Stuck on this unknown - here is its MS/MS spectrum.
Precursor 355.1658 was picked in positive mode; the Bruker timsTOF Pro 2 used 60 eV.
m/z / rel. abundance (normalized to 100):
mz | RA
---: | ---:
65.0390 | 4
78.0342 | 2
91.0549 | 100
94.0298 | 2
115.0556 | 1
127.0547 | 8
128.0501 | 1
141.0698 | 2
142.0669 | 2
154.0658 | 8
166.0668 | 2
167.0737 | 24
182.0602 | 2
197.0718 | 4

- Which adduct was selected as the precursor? [M+H]+
- Mass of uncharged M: 354.1580
- Any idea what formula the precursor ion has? C20H23N2O4+
- Assign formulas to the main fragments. 197.0718 C12H9N2O+, 167.0737 C12H9N+, 154.0658 C11H8N+, 127.0547 C10H7+, 91.0549 C7H7+, 65.0390 C5H5+
- Fragment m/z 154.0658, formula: C11H8N+
- m/z 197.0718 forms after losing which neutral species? C8H14O3
- Key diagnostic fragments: 91.0549 = benzyl/tropylium
- Predicted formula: C20H22N2O4
- Sum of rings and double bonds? 11
- Can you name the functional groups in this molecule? carboxylic acid, amide, benzene ring, pyridine
- SMILES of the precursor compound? O=C(O)c1cc(C(=O)N(Cc2ccccc2)CC2CCOCC2)ccn1
